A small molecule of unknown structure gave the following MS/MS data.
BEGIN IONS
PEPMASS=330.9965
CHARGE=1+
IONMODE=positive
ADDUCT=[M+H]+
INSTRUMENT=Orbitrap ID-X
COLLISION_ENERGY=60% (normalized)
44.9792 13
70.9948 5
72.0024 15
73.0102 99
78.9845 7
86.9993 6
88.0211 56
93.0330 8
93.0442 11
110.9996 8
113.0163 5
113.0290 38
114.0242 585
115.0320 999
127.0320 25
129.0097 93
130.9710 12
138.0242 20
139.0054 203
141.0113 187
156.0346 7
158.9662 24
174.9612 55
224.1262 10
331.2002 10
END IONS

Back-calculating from [M+H]+, 330.9965 - 1.0073 yields a neutral mass of 329.9892 Da.
Q: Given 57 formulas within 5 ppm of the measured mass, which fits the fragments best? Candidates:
C9H9ClF2N2O5S +1.1 ppm, 100%
C8H9F2N2O6PS +1.6 ppm, 100%
C11H11N2O4PS2 -1.7 ppm, 100%
C12H11ClN2O3S2 -2.2 ppm, 100%
Both C12H11ClN2O3S2 and C11H11N2O4PS2 annotate the same product ions, yet the formula is C12H11ClN2O3S2 (-2.2 ppm, RDBE 8).
Fragment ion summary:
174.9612 C6H4ClO2S+, loss of C6H8N2OS
141.0113 C5H5N2OS+, loss of C7H7ClO2S
115.0320 C4H7N2S+, loss of C8H5ClO3S
114.0242 C4H6N2S+, loss of C8H6ClO3S
The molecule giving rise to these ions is c1cc(Cl)ccc1S(=O)(=O)CC(=O)Nc1nc(C)cs1 (C12H11ClN2O3S2).
